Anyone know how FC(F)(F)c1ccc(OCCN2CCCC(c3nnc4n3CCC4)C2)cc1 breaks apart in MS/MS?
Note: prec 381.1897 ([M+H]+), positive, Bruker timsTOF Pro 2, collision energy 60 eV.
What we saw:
110.0971	405	C7H12N+
136.0874	999	C7H10N3+
141.0517	292
162.1035	355
164.1191	655
176.1193	353
189.0529	444	C9H8F3O+
232.0953	430	C11H13F3NO+
